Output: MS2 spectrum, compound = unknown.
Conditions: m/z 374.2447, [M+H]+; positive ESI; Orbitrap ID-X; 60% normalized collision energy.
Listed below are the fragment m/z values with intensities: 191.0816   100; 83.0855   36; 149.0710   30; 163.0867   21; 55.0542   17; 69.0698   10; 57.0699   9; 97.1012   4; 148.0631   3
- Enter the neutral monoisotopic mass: 373.2365
- Formula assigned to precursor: C21H32N3O3+
- The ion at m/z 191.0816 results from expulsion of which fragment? C11H21NO
- Which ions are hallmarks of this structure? 57.0699 = butyl cation
- Composition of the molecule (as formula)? C21H31N3O3
- Substructures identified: methoxy, primary amine, benzene ring, imidazole
- Best-matching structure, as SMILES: CC1CCC(C(C)C)C(C(=O)n2c(=O)n(CCN)c3cc(OC)ccc32)C1
